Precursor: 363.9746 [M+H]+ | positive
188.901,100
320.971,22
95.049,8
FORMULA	C14H10BrN3O2S
FRAGMENTS	188.901 C5H2BrOS+
GROUPS	amide; benzene ring; thiophene; aryl bromide
NAME	KKL-10
SMILES	Cc1ccc(-c2nnc(NC(=O)c3ccc(Br)s3)o2)cc1
INSTRUMENT	Orbitrap ID-X
COLLISION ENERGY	NCE 20%
